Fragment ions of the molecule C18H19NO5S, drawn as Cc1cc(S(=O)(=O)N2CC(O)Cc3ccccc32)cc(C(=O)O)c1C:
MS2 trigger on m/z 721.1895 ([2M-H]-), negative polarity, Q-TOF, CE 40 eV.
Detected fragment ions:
strong (>30%): 360.0915
medium (5-30%): 169.0329 316.1013
weak (<5%): 185.0280 342.0811
Ion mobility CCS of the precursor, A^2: 250.7
